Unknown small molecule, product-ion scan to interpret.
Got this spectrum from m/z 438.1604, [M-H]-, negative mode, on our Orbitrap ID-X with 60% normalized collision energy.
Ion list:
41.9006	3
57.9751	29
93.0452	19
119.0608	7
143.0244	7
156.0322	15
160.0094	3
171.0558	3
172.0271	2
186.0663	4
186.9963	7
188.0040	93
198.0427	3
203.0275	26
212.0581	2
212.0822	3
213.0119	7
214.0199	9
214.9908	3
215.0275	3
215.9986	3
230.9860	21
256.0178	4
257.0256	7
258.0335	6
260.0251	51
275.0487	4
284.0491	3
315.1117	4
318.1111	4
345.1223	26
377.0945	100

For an [M-H]- ion, the uncharged species has mass 438.1604 + 1.0073 = 439.1677 Da.
86 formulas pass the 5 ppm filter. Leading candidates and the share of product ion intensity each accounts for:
C22H25N5O3S -0.3 ppm, 99%
C18H29F3N3O2PS +1.5 ppm, 98%
C16H26N9O2PS +2.0 ppm, 98%
Going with C22H25N5O3S here - most fragments fit it, -0.3 ppm off, RDBE 13.
Annotated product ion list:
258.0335 C12H8N3O2S-, loss of C10H16N2O
256.0178 C12H6N3O2S-, loss of C10H18N2O
213.0119 C11H5N2OS-, loss of C11H19N3O2
203.0275 C10H7N2OS-, loss of C12H17N3O2
119.0608 C7H7N2-, loss of C15H17N3O3S
93.0452 C5H5N2-, loss of C17H19N3O3S
57.9751 CNS-, loss of C21H24N4O3
Answer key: ETHYL 5-METHOXY-3-{[4-(PYRIDIN-2-YL)PIPERAZINE-1-CARBOTHIOYL]AMINO}-1H-INDOLE-2-CARBOXYLATE (C22H25N5O3S); SMILES CCOC(=O)c1[nH]c2ccc(OC)cc2c1NC(=S)N1CCN(c2ccccn2)CC1
